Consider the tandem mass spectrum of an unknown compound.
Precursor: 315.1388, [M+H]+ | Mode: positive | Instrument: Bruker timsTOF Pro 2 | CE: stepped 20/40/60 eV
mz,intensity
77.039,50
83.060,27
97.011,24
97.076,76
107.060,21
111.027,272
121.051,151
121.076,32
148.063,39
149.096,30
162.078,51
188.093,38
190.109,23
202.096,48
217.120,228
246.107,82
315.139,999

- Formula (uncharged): C15H18N6S
- Title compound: 1-[2-(thiophen-2-yl)ethyl]-4-{[1,2,4]triazolo[4,3-b]pyridazin-6-yl}piperazine
- Which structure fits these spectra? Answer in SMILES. c1csc(CCN2CCN(c3ccc4nncn4n3)CC2)c1
